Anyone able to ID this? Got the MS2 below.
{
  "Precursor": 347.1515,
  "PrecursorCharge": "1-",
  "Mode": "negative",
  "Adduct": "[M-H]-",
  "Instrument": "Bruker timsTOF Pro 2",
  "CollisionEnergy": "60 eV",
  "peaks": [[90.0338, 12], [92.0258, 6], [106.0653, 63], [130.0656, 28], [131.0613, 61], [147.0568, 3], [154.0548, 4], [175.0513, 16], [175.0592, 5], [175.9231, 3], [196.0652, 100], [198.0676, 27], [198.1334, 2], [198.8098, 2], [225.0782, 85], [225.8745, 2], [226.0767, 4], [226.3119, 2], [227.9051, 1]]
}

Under [M-H]-, neutral M equals 347.1515 + 1.0073 = 348.1588 Da.
Elemental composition C20H20N4O2 (+0.4 ppm, RDBE 13), picked from 60 formulas within 10 ppm.
Fragment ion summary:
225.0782 C12H9N4O-, loss of C8H10O
198.0676 C11H8N3O-, loss of C9H11NO
175.0513 C9H7N2O2-, loss of C11H12N2
154.0548 C10H6N2-, loss of C10H13N2O2
131.0613 C8H7N2-, loss of C12H12N2O2
130.0656 C9H8N-, loss of C11H11N3O2
106.0653 C7H8N-, loss of C13H11N3O2
92.0258 C4H2N3-, loss of C16H17NO2
Conclusion: N-{3-methyl-2-[(2-phenylethyl)carbamoyl]phenyl}-1H-pyrazole-3-carboxamide, C20H20N4O2, Cc1cccc(NC(=O)c2cc[nH]n2)c1C(=O)NCCc1ccccc1.
